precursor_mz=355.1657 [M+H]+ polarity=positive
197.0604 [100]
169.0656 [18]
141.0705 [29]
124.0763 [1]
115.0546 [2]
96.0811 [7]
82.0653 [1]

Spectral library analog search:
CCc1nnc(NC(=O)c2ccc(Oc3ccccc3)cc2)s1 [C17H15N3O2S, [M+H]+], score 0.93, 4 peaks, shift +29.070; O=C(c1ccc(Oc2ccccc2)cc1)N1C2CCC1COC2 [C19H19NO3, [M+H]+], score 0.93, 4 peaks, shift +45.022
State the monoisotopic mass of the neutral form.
354.1580
Formulas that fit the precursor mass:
C20H22N2O4 (+1.3 ppm), C17H29ClF2OS (-3.2 ppm), C18H27FN2S2 (-4.4 ppm), C19H25F2O2P (+6.8 ppm); 66 CHNOPSFCl formulas within 10 ppm
What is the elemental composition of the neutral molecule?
C20H22N2O4
Major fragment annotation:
197.0604 C13H9O2+, 169.0656 C12H9O+, 141.0705 C11H9+, 96.0811 C6H10N+
Unsaturation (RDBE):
11
Notes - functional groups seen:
amide; alcohol; benzene ring; piperidine
Assigned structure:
NC(=O)CC1(O)CCCN(C(=O)c2cccc(Oc3ccccc3)c2)C1
Instrument:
Bruker timsTOF Pro 2
Energy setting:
40 eV
CCS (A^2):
187.8
